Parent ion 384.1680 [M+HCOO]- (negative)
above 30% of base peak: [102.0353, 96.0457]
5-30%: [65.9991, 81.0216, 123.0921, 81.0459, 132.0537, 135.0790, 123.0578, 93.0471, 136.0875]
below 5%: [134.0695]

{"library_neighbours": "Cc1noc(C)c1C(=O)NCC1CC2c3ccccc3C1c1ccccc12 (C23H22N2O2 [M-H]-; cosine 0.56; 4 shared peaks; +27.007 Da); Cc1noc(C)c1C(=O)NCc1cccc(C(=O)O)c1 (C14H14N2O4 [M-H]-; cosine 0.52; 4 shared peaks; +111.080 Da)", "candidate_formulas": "C18H21N5O2 (+0.8 ppm), C15H25ClF3N3 (+2.6 ppm), C10H26ClN9S (-6.6 ppm); 33 CHNOPSFCl formulas within 10 ppm", "formula": "C18H21N5O2", "fragments": "102.0353 C7H4N-, 96.0457 C5H6NO-, 65.9991 C3NO-", "smiles": "Cn1cc(C2(C)CN(C(=O)NCc3cccc(C#N)c3)CCO2)cn1", "instrument": "Bruker timsTOF Pro 2", "collision_energy": "60 eV", "ccs": "190.9"}
